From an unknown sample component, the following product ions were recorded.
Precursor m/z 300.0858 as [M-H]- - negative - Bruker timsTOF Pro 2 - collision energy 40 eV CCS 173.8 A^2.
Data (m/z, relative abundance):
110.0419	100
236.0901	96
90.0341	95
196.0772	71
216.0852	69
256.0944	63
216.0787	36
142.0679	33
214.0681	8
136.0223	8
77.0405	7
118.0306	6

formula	C14H14F3NO3
groups	carboxylic acid, amide, benzene ring, aryl fluoride
smiles	c1cc(F)c(C(=O)O)cc1NC(=O)C1CCC(F)(F)CC1
name	5-(4,4-difluorocyclohexaneamido)-2-fluorobenzoic acid
